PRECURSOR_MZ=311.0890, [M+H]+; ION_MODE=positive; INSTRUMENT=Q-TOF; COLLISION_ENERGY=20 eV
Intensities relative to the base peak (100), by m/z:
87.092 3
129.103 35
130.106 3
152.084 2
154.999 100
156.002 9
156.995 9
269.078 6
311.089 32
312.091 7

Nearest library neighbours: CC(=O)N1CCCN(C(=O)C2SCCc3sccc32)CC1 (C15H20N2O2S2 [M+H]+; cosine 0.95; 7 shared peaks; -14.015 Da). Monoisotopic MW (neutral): 310.0810. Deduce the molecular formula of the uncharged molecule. C14H18N2O2S2. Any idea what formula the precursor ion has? C14H19N2O2S2+. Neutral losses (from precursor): C2H2O (ketene) to 269.078. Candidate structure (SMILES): CC(=O)N1CCN(C(=O)C2SCCc3sccc32)CC1.
